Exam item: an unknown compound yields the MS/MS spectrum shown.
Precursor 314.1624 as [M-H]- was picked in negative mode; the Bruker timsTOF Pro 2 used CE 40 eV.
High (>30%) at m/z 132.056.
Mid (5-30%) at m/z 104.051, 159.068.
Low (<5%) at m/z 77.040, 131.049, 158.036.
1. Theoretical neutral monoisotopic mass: 315.1695
2. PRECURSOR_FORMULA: C16H20N5O2-
3. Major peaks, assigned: 159.068 C8H7N4-
4. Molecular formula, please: C16H21N5O2
5. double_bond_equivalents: 9
6. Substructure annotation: urea, benzene ring
7. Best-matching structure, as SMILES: CC1(CNC(=O)Nc2cnn(-c3ccccc3)n2)CCCCO1
8. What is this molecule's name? 1-[(2-methyloxan-2-yl)methyl]-3-(2-phenyl-2H-1,2,3-triazol-4-yl)urea
